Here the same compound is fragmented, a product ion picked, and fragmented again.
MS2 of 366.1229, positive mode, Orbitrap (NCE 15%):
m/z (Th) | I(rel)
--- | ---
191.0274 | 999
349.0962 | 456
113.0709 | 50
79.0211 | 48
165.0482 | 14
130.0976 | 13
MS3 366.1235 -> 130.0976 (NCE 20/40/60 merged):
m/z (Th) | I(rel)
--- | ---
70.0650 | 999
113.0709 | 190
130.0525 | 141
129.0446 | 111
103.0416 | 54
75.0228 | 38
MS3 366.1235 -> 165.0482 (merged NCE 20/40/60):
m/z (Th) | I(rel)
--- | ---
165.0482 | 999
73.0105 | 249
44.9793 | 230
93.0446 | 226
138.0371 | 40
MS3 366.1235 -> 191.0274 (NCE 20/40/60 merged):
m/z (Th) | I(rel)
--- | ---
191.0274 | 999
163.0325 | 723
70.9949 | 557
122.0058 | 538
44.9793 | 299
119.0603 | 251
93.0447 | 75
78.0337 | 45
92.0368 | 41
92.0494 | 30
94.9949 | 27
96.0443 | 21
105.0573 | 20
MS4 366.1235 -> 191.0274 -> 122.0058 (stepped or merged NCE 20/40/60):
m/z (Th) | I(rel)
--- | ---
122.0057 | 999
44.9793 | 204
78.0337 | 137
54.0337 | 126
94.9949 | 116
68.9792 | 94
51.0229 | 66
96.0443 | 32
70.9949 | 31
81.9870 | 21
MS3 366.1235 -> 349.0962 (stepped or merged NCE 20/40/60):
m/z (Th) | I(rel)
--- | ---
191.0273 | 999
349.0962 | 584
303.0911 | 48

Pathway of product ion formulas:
C15H20N5O4S+ -(C10H8N2O3S)-> C5H12N3O+
C15H20N5O4S+ -(C7H11N3O4)-> C8H9N2S+
C15H20N5O4S+ -(C6H13N3O3)-> C9H7N2OS+
C15H20N5O4S+ -(H3N)-> C15H17N4O4S+
Adduct: [M+H]+
Formula: C15H19N5O4S
Smiles: Cc1nc(-n2cccc2)sc1C(=O)NC(CCCNC(N)=O)C(=O)O
Name: EiM08-09953
